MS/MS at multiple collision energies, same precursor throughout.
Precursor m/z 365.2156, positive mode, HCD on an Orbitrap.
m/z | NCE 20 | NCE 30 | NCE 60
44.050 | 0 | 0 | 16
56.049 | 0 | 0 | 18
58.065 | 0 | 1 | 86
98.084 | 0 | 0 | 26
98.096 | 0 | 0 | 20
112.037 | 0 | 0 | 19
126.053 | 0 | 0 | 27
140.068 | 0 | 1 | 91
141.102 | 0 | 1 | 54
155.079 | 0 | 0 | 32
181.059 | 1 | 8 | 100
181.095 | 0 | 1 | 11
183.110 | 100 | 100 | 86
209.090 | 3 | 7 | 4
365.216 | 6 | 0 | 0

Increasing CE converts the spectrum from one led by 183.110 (C7H14F3N2+) to one led by 181.059 (C6H8F3N2O+).
ADDUCT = [M+H]+
FRAGMENTS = 183.110 C7H14F3N2+; 181.095 C7H12F3N2+; 181.059 C6H8F3N2O+; 155.079 C5H10F3N2+; 141.102 C7H13N2O+; 140.068 C5H9F3N+; 126.053 C4H7F3N+; 112.037 C3H5F3N+
FORMULA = C16H27F3N4O2
SMILES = CC(=O)N1CCC(CNC(=O)N2CCCN(CC(F)(F)F)CC2)CC1
